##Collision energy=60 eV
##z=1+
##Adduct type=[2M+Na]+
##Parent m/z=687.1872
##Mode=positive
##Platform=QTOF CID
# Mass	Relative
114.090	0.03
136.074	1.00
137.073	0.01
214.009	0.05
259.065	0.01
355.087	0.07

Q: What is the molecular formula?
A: C14H15F3N2O4
Q: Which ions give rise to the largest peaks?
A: 136.074 C6H11NNaO+
Q: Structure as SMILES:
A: COCC1(C(=O)O)CCCN1C(=O)c1ccc(C(F)(F)F)cn1
